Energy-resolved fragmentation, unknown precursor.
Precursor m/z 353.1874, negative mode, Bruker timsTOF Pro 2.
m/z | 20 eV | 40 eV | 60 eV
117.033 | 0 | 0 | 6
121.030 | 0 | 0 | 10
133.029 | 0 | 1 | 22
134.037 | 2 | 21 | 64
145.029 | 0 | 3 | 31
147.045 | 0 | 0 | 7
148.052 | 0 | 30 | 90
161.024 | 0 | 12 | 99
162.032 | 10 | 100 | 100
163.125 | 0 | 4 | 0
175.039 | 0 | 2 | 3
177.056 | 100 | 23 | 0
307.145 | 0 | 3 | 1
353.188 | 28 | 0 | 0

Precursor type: [M-H]-
What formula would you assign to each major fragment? 177.056 C10H9O3-, 148.052 C9H8O2-, 145.029 C9H5O2-, 134.037 C8H6O2-, 133.029 C8H5O2-, 121.030 C7H5O2-
Formula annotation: C21H26N2O3
Translate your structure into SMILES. COc1ccc2c(c1)CC(C(=O)Nc1ccc(CCN(C)C)cc1)CO2
